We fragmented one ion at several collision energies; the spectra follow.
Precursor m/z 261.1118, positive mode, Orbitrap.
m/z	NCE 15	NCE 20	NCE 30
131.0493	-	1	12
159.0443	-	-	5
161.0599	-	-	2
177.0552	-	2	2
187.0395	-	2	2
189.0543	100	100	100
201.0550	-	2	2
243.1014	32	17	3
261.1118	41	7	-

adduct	[M+H-H2O]+
fragments	243.1014 C15H15O3+, 189.0543 C11H9O3+, 131.0493 C9H7O+
formula	C15H18O5
smiles	C(c1c(OC)ccc2ccc(=O)oc12)C(O)C(C)(C)O
name	Meranzin
main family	Rutaceae
